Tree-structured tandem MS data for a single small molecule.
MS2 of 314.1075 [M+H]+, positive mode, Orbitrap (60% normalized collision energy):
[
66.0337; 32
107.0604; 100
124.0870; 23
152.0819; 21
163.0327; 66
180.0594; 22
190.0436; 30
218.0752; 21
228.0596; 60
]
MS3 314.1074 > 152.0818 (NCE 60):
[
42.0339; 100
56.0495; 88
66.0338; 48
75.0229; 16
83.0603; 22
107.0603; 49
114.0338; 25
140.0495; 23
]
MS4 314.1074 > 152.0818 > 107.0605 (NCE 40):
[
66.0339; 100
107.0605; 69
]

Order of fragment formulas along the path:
C15H16N5OS+ -(C8H6N2S)-> C7H10N3O+ -(CH3NO)-> C6H7N2+
1. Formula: C15H15N5OS
2. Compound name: 6-{5,6-dimethylthieno[2,3-d]pyrimidin-4-yl}-2-methyl-5H,6H,7H-pyrrolo[3,4-d]pyrimidin-4-ol
3. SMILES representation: Cc1nc2c(c(=O)[nH]1)CN(c1ncnc3sc(C)c(C)c13)C2
